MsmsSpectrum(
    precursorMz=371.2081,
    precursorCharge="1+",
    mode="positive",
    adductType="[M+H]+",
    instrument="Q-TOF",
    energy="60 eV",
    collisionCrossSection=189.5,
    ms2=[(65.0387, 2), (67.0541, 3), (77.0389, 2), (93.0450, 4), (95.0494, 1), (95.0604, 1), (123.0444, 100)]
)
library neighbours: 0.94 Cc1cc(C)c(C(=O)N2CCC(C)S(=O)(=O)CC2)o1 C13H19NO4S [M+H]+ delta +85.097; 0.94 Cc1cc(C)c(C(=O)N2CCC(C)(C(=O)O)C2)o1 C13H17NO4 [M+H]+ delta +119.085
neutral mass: 370.2005
formula: C20H26N4O3
fragments: 123.0444 C7H7O2+; 93.0450 C5H5N2+
smiles: CC(=O)N(Cc1cncnc1)C1CCCN(C(=O)c2oc(C)cc2C)CC1
